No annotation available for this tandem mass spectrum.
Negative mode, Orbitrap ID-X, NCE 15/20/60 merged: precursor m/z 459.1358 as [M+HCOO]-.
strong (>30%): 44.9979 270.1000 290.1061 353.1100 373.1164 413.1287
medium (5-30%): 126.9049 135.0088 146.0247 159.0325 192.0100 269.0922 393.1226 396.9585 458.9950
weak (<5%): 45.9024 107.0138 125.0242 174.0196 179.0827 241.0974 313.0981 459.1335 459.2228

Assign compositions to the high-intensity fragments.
413.1287 C17H19F6N2O3-; 393.1226 C17H18F5N2O3-; 373.1164 C17H17F4N2O3-; 353.1100 C15H15F6N2O-
Which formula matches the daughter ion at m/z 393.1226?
C17H18F5N2O3-
Parent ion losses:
CH2O2 (formic acid from the adduct) to 413.1287
Provide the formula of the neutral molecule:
C17H20F6N2O3
Which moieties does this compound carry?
amide; secondary amine; benzene ring; piperidine; trifluoromethyl
Deduced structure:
O=C(NCC1CCCCN1)c1cc(OCC(F)(F)F)ccc1OCC(F)(F)F
Exam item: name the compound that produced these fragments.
flecainide
